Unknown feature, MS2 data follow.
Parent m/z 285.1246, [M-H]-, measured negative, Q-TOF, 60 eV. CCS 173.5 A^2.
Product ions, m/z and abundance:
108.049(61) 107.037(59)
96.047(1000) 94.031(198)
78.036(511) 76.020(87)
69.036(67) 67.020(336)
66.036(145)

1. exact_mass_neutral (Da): 286.1317
2. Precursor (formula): C16H17N2O3-
3. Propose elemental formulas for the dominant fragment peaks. 96.047 C5H6NO-, 78.036 C5H4N-, 67.020 C4H3O-
4. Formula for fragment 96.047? C5H6NO-
5. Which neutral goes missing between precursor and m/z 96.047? C11H11NO2
6. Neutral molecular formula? C16H18N2O3
7. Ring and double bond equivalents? 9
8. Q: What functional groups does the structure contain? amide, benzene ring, furan
9. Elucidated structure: Cc1ccc(C(=O)NCC(=O)NCc2ccco2)c(C)c1
